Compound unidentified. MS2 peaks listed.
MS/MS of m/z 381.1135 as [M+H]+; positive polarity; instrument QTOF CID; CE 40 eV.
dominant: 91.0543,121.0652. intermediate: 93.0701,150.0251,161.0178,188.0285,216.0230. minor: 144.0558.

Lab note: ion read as [M+H]+, so M = 381.1135 - 1.0073 = 380.1062 Da.
Formula: C18H16N6O2S, +1.8 ppm, RDBE 14 (one of 162 candidates at 10 ppm).
Fragment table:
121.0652 C8H9O+, loss of C10H8N6OS
93.0701 C7H9+, loss of C11H8N6O2S
91.0543 C7H7+, loss of C11H10N6O2S; benzyl/tropylium
Likely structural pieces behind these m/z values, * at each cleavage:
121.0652 *Cc1ccccc1OC
93.0701 *Cc1ccccc1*
91.0543 *Cc1ccccc1*
Name: N-[(2-methoxyphenyl)methyl]-2-{[1,2,3,4]tetrazolo[1,5-c]quinazolin-5-ylsulfanyl}acetamide; Formula: C18H16N6O2S; SMILES: COc1ccccc1CNC(=O)CSc1nc2ccccc2c2nnnn12
